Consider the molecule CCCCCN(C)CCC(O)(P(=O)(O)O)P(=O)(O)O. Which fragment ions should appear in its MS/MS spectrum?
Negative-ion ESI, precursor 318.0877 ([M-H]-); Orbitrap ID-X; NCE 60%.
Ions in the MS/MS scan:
big peaks, 30-100% | 62.9637 [O2P-]
mid-size peaks, 5-30% | 78.9586 [O3P-],80.9742 [H2O3P-],134.9849 [C3H4O4P-],168.9456 [C2H3O5P2-]
